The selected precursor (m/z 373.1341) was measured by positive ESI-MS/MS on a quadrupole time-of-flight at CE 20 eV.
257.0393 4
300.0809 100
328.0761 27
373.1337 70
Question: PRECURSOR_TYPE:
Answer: [M+H]+
Question: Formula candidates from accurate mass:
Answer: C12H19F3N4O6 (+3.1 ppm), C18H20N4O3S (+3.3 ppm), C13H26FN2O5PS (-4.3 ppm), C15H26F2O4S2 (+7.4 ppm); 112 CHNOPSFCl formulas within 10 ppm
Question: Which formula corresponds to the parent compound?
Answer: C18H20N4O3S
Question: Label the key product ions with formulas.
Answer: 328.0761 C16H14N3O3S+; 300.0809 C15H14N3O2S+; 257.0393 C13H9N2O2S+
Question: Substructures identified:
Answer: amide; furan; thiophene; pyrimidine
Question: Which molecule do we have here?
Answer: 2-{[2-(furan-2-yl)-4,5-dimethylthieno[2,3-d]pyrimidin-6-yl]formamido}-N,N-dimethylpropanamide
Question: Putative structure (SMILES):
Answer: Cc1nc(-c2ccco2)nc2sc(C(=O)NC(C)C(=O)N(C)C)c(C)c12
